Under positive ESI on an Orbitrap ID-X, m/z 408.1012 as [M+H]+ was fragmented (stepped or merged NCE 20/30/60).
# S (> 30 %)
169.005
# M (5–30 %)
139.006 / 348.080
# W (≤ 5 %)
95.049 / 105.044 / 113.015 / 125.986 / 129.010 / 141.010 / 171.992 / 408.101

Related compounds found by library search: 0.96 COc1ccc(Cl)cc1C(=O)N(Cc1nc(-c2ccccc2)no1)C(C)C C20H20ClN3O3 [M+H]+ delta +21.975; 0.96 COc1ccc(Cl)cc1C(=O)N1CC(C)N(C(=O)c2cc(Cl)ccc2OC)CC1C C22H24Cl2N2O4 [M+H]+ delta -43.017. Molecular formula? C20H19ClFNO5. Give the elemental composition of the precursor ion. C20H20ClFNO5+. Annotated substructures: ester, amide, methoxy, benzene ring, pyrrolidine, aryl fluoride, aryl chloride. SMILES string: COC(=O)C1CC(Oc2ccccc2F)CN1C(=O)c1cc(Cl)ccc1OC.
